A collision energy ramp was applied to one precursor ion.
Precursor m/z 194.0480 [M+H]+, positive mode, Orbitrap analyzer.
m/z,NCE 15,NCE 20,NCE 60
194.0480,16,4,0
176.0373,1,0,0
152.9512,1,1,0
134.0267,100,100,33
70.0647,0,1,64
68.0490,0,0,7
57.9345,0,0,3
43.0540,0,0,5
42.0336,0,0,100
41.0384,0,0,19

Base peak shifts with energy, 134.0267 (C4H8NO2S+) first, then 42.0336 (C2H4N+) at the top of the ramp.
Peak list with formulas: 134.0267 C4H8NO2S+, 70.0647 C4H8N+, 42.0336 C2H4N+, 41.0384 C3H5+. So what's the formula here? C6H11NO4S. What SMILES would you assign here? O=C(O)CCN1CCCS1(=O)=O.
